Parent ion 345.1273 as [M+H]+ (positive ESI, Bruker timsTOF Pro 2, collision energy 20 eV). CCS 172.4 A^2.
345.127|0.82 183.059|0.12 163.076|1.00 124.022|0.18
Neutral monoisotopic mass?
344.1195
What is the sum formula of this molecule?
C18H20N2O3S
Give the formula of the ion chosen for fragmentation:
C18H21N2O3S+
Note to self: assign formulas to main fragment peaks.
183.059 C8H11N2OS+, 163.076 C10H11O2+, 124.022 C6H6NS+
Structure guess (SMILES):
CC(C)(NC(=O)CSCc1ccncc1)c1ccc2c(c1)OCO2
